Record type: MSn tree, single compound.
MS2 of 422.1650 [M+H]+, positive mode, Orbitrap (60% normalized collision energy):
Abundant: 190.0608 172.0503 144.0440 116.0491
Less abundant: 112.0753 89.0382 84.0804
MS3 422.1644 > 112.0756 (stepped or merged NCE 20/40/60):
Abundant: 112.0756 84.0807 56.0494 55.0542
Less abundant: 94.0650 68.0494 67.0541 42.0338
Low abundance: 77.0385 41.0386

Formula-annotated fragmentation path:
C22H24N5O2S+ -(C16H14N4OS)-> C6H10NO+
formula: C22H23N5O2S
smiles: CSc1cccc(NC(=O)C2CCN(C(=O)c3cc(-c4ccncc4)n[nH]3)CC2)c1
name: N-[3-(METHYLSULFANYL)PHENYL]-1-[5-(PYRIDIN-4-YL)-1H-PYRAZOLE-3-CARBONYL]PIPERIDINE-4-CARBOXAMIDE
